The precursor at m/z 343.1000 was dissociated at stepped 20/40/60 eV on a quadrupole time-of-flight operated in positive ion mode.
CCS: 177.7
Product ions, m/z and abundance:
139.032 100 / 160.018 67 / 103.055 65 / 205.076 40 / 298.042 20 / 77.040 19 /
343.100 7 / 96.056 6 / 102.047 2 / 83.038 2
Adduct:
[M+H]+
Which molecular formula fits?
C14H19ClN4O2S
Give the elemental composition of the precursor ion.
C14H20ClN4O2S+
Identify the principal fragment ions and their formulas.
298.042 C12H13ClN3O2S+; 139.032 C8H8Cl+; 103.055 C8H7+
Proposed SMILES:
CC(c1ccccc1Cl)n1cc(CCS(=O)(=O)N(C)C)nn1
Give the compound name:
2-{1-[(1R)-1-(2-chlorophenyl)ethyl]-1H-1,2,3-triazol-4-yl}-N,N-dimethylethane-1-sulfonamide
